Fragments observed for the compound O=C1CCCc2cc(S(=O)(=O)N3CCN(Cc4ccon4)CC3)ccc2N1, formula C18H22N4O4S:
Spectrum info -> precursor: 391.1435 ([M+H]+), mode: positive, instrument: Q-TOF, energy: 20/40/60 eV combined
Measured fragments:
85.0770 6% <C4H9N2+>; 97.0768 10% <C5H9N2+>; 118.0658 7% <C8H8N+>; 132.0817 6% <C9H10N+>; 160.0766 8% <C10H10NO+>;
224.0386 7% <C10H10NO3S+>; 322.1228 44% <C15H20N3O3S+>; 391.1440 100% <C18H23N4O4S+>
CCS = 197.6
